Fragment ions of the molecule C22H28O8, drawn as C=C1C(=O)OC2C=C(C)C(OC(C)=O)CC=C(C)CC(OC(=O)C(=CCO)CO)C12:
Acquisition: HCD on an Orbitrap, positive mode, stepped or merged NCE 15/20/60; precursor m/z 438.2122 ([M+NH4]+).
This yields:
M/Z;Abundance;ion
142.078;7;
143.085;8;
155.085;17;
157.101;10;
168.093;21;
183.117;22;C14H15+
211.112;36;C15H15O+
229.123;100;C15H17O2+
